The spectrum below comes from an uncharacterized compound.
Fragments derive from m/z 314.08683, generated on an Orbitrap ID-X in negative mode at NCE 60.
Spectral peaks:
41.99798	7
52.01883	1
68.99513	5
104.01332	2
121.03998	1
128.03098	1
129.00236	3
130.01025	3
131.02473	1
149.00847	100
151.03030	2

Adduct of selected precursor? [M-H]-
Neutral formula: C12H12F3N5O2
Groups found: amide, pyrazole, trifluoromethyl
Compound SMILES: CC(C(=O)Nc1cnn(C)c1)n1nc(C(F)(F)F)ccc1=O
